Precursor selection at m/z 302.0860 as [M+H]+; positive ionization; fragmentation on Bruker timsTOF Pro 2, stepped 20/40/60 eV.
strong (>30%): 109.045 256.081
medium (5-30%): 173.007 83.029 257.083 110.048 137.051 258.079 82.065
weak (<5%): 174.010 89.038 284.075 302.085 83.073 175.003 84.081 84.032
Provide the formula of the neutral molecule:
C13H16FNO4S
Output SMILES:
Cc1cc(S(=O)(=O)N2CCC(C)(C(=O)O)C2)ccc1F
